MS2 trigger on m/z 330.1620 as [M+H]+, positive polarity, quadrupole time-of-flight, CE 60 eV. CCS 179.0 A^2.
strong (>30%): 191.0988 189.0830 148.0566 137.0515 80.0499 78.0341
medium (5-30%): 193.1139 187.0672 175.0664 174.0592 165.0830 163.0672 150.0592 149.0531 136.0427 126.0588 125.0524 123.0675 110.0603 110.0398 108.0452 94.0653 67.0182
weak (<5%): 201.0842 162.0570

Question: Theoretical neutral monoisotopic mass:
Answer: 329.1540
Question: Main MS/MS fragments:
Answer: 193.1139 C11H14FN2+; 191.0988 C11H12FN2+; 189.0830 C11H10FN2+; 148.0566 C9H7FN+; 137.0515 C7H6FN2+; 136.0427 C7H5FN2+; 80.0499 C5H6N+; 78.0341 C5H4N+
Question: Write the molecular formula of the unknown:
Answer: C18H20FN3O2
Question: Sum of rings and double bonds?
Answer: 10
Question: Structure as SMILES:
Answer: Cn1ccc(C(=O)Nc2cc(F)ccc2N2CCCCC2)cc1=O
